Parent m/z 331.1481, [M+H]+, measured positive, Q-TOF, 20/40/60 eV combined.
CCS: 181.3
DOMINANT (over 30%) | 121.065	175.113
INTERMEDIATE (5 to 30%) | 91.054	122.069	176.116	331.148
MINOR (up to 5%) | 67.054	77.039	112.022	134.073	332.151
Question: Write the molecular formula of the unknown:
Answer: C18H22N2O2S
Question: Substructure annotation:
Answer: amide, methoxy, benzene ring, thiazole
Question: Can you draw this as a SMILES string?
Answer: COc1ccc(C2(C(=O)NCc3csc(C)n3)CCCC2)cc1
Question: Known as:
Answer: 1-(4-methoxyphenyl)-N-[(2-methyl-1,3-thiazol-4-yl)methyl]cyclopentane-1-carboxamide
